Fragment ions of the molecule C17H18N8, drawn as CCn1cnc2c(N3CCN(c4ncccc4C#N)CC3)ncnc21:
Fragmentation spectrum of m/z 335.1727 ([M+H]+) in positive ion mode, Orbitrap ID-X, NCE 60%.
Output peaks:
216.1247 3, 190.1088 60, 188.0932 3, 172.0869 7, 162.0773 54, 146.0711 100, 135.0663 10, 129.0445 2, 121.0506 2, 119.0601 9, 105.0445 8, 96.0441 3, 78.0336 3, 44.0494 4
